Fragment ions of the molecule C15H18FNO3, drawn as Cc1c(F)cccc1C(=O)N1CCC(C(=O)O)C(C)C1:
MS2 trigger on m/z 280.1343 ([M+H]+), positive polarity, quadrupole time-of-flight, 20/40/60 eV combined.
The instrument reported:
strong (>30%): 109.0453 [C7H6F+] 137.0405 [C8H6FO+]
medium (5-30%): 83.0293 280.1356 [C15H19FNO3+]
weak (<5%): 126.0919 [C7H12NO+]
